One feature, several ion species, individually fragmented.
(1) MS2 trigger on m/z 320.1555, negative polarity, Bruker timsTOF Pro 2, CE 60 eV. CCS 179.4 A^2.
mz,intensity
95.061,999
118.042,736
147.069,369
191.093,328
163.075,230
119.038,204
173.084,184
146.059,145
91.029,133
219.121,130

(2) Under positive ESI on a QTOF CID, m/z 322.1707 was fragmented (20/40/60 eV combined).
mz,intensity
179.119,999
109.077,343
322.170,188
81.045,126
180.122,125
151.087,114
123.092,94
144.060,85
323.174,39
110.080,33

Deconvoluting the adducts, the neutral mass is 321.1628 from 320.1555 as [M-H]-; 321.1634 from 322.1707 as [M+H]+.
- Which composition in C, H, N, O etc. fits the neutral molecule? C15H23N5OS
- Which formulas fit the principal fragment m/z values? from the [M-H]- precursor, 163.075 C8H9N3O-, 95.061 C5H7N2-, 91.029 C5H3N2-
- Connectivity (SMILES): CCn1cc(C2OCCCC2Nc2nc(C(C)C)ns2)cn1
